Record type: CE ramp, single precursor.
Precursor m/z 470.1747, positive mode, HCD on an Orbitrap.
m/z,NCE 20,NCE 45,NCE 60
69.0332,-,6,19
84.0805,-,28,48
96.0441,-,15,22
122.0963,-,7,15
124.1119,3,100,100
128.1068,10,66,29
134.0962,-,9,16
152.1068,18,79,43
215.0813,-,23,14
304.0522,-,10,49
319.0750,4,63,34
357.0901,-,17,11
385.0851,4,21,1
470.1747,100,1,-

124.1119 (C8H14N+) becomes the base peak at high energy, while 470.1747 (C24H26ClFN5O2+) holds that role at low energy.
How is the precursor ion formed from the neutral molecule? [M+H]+
Empirical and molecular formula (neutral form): C24H25ClFN5O2
Inferred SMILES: COc1cc2ncnc(Nc3ccc(F)c(Cl)c3)c2cc1NC(=O)C=CCN1CCCCC1
Proposed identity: Dacomitinib
